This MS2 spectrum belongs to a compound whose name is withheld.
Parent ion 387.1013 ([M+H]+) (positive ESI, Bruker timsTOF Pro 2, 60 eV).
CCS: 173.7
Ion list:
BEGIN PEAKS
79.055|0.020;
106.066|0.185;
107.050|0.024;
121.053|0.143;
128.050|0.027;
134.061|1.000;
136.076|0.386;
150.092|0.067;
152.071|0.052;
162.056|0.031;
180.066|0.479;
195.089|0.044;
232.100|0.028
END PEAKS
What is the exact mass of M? 386.0936. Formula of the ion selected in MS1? C19H19N2O5S+. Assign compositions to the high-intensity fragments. 180.066 C9H10NO3+; 136.076 C8H10NO+; 134.061 C8H8NO+; 121.053 C7H7NO+; 106.066 C7H8N+. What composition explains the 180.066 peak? C9H10NO3+. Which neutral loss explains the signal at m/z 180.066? C10H9NO2S. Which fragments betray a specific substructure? 107.050 = hydroxybenzyl. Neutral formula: C19H18N2O5S. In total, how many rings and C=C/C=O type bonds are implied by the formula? 12. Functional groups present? carboxylic acid, methoxy, aniline nitrogen, sulfonamide, benzene ring, pyridine. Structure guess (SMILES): COc1ccc(CCC(=O)O)cc1NS(=O)(=O)c1cccc2cccnc12.
